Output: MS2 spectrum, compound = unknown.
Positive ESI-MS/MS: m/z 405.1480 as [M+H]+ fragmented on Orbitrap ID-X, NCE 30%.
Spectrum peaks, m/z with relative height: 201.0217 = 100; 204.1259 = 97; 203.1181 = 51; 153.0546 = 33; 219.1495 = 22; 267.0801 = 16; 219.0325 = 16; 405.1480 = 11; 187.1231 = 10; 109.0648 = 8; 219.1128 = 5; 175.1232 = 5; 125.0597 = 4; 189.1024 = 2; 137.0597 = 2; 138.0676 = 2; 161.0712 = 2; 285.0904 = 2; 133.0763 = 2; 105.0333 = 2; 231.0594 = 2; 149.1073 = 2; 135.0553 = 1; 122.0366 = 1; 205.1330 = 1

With [M+H]+ as the ion type, we get M = 405.1480 - 1.0073 = 404.1407.
Mass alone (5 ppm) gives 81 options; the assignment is C20H24N2O5S, error +0.3 ppm, RDBE 10.
Fragment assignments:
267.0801 C12H15N2O3S+, loss of C8H10O2
204.1259 C12H16N2O+, loss of C8H9O4S
203.1181 C12H15N2O+, loss of C8H10O4S
201.0217 C8H9O4S+, loss of C12H16N2O
187.1231 C12H15N2+, loss of C8H10O5S
175.1232 C11H15N2+, loss of C9H10O5S
109.0648 C7H9O+, loss of C13H16N2O4S
Verdict: COc1ccc(S(=O)(=O)Nc2ccc(C)c(N3CCCCC3=O)c2)c(OC)c1 (formula C20H24N2O5S).
Isomeric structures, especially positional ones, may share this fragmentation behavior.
